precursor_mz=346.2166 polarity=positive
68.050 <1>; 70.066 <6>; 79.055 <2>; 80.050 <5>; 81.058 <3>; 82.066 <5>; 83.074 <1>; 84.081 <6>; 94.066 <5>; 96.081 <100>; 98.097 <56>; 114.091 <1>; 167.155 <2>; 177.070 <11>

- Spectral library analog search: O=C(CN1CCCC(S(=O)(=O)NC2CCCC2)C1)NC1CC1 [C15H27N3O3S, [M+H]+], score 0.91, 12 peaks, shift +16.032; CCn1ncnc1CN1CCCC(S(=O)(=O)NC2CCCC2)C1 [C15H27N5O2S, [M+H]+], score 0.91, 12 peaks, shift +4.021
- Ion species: [M+H]+
- Neutral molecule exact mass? 345.2086
- Neutral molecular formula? C16H31N3O3S
- Precursor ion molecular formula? C16H32N3O3S+
- Can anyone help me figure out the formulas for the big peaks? 98.097 C6H12N+, 96.081 C6H10N+, 84.081 C5H10N+, 82.066 C5H8N+, 70.066 C4H8N+
- Key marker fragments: 84.081 = tetrahydropyridinium (piperidine type)
- Canonical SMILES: CCN(CC)C(=O)CN1CCCC(S(=O)(=O)NC2CCCC2)C1
- MS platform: Bruker timsTOF Pro 2
- CE: 60 eV
- CCS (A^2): 185.6
